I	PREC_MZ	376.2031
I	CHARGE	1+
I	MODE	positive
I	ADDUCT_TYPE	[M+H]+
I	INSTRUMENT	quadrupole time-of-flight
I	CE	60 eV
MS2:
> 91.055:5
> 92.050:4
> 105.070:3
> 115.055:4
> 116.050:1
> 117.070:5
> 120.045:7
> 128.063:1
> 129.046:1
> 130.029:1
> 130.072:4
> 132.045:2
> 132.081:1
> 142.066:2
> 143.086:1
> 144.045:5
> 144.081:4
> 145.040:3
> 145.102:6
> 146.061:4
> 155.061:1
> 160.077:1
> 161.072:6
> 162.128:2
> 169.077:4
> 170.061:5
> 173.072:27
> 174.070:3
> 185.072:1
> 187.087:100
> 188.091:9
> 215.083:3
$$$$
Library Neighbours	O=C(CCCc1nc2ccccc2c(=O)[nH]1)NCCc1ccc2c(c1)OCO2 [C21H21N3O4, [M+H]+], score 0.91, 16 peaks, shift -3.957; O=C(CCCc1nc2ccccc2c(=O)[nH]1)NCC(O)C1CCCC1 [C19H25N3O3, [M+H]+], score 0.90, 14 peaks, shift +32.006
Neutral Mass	375.1947
Candidate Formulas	C11H28F2N7O3P (-0.3 ppm), C17H30ClF4NO (+1.6 ppm), C22H30ClNO2 (-1.8 ppm), C11H29N5O9 (-1.9 ppm), C23H25N3O2 (+3.1 ppm); 59 CHNOPSFCl formulas within 10 ppm
Formula	C23H25N3O2
Fragments	187.087 C11H11N2O+; 173.072 C10H9N2O+; 145.102 C11H13+
Groups	amide; benzene ring; pyrimidine
Smiles	CCC1Cc2ccccc2CN1C(=O)CCCc1nc2ccccc2c(=O)[nH]1
